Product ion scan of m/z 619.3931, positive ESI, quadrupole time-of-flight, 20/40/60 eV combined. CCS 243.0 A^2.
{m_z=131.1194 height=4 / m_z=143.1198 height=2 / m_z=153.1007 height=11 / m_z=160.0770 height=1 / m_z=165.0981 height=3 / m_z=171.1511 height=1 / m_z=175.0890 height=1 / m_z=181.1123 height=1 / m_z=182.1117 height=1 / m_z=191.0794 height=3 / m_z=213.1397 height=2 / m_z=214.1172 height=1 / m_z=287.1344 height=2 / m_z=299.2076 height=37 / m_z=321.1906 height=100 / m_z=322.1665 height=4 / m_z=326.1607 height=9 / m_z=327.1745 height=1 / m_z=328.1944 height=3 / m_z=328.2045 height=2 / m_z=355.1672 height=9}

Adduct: [2M+Na]+
Neutral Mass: 298.2005
Formula: C14H26N4O3
Smiles: C1CCCC1NC(=O)CNC(=O)NCC(=O)N(CC)CC
